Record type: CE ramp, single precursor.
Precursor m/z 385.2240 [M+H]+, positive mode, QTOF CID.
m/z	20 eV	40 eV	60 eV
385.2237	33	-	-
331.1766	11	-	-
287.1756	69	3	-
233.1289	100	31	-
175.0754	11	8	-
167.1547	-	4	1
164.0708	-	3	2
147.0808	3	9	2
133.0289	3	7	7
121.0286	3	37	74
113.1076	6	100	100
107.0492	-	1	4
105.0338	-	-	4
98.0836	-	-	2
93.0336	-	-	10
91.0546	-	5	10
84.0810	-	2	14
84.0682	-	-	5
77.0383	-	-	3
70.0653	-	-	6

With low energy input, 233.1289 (C13H17N2O2+) is the prominent product ion; with high energy input, 113.1076 (C6H13N2+) is.
Q: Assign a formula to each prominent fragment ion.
331.1766 C17H23N4O3+; 287.1756 C17H23N2O2+; 233.1289 C13H17N2O2+; 175.0754 C11H11O2+; 121.0286 C7H5O2+; 113.1076 C6H13N2+; 93.0336 C6H5O+; 91.0546 C7H7+
What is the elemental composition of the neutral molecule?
C21H28N4O3
Elucidated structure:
O(CC1CC1)c1ccccc1C(=O)N1CCN(C(C)c2nc(CC)no2)CC1
